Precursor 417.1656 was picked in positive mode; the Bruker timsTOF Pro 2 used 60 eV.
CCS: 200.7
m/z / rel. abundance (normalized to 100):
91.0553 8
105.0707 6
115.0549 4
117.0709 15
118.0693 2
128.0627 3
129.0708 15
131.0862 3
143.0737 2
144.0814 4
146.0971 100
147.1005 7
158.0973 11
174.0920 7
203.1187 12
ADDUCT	[M+H]+
NEUTRAL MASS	416.1572
PRECURSOR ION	C20H20F3N6O+
FRAGMENTS	203.1187 C12H15N2O+, 174.0920 C11H12NO+
FORMULA	C20H19F3N6O
RDBE	13
GROUPS	amide; tertiary amine; benzene ring; pyrrolidine; trifluoromethyl
SMILES	NC(=O)C1(c2ccccc2)CCN(Cc2nnnn2-c2ccc(C(F)(F)F)cc2)C1
